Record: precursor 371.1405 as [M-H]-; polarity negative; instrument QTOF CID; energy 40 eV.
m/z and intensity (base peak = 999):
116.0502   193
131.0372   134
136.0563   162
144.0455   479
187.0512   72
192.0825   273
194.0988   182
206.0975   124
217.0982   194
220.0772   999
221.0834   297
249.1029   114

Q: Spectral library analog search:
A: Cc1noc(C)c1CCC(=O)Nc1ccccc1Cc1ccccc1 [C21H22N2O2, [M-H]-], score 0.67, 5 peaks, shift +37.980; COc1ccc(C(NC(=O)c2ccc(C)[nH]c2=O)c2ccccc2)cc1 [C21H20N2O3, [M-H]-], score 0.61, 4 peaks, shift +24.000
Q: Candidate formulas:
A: C20H21FN2O4 (-2.0 ppm), C11H24N4O10 (-3.9 ppm), C16H25FN4OS2 (+6.4 ppm), C16H25N2O6P (+7.4 ppm), C14H23F3N2O6 (-8.2 ppm); 96 CHNOPSFCl formulas within 10 ppm
Q: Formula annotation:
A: C20H21FN2O4
Q: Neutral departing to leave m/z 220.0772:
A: C5H10FNO3
Q: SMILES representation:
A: O=C(O)c1ccc(CNC(=O)C(c2ccccc2F)N2CCOCC2)cc1
Q: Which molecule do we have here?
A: 4-{[2-(2-fluorophenyl)-2-(morpholin-4-yl)acetamido]methyl}benzoic acid
